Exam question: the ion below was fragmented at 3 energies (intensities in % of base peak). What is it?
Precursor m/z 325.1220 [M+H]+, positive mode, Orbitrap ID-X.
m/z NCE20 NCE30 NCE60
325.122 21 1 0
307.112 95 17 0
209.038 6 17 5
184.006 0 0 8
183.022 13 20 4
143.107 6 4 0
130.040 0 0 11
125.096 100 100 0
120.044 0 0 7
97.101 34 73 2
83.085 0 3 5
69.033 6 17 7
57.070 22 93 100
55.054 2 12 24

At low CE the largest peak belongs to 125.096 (C8H13O+); by high CE, 57.070 (C4H9+) is largest.
Q: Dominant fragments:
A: 307.112 C15H19N2O3S+; 209.038 C9H9N2O2S+; 183.022 C7H7N2O2S+; 125.096 C8H13O+; 97.101 C7H13+; 69.033 C4H5O+; 57.070 C4H9+; 55.054 C4H7+
Q: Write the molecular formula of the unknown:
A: C15H20N2O4S
Q: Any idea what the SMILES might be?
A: CC(C)(C)CC(CC(=O)O)NS(=O)(=O)c1ccccc1C#N
